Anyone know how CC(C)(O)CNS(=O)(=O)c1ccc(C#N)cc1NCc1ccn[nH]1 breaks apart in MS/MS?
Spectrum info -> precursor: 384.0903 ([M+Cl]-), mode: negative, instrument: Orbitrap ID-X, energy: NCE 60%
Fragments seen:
64.9698;26
117.0454;492
131.0485;151
132.0325;37
132.0563;190
133.0403;28
142.0405;24
146.0719;188
181.0073;443
196.0181;999
268.0757;395
